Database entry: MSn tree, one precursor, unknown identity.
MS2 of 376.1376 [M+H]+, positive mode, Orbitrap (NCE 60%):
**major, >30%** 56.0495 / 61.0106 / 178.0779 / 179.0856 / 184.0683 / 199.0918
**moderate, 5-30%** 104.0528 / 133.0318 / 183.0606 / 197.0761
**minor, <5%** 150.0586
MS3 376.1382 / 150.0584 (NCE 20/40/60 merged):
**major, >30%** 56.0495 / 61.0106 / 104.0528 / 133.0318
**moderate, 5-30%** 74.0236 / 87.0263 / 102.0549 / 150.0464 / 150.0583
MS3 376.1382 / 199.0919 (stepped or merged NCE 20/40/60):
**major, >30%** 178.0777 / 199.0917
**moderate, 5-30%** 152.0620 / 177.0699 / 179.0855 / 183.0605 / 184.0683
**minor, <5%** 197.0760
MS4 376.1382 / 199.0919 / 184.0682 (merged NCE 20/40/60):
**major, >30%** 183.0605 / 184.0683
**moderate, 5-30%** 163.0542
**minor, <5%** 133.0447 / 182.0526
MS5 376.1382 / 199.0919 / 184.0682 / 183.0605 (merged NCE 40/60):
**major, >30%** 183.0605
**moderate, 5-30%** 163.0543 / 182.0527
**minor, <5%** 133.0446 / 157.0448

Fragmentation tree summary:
C20H23FNO3S+, minus C15H11FO gives C5H12NO2S+
C20H23FNO3S+, minus C6H11NO3S gives C14H12F+, minus CH3 gives C13H9F+, minus H gives C13H8F+
Molecular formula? C20H22FNO3S
Name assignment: Flurbiprofen L-methionine
Deduced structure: CSCCC(NC(=O)C(C)c1ccc(-c2ccccc2)c(F)c1)C(=O)O
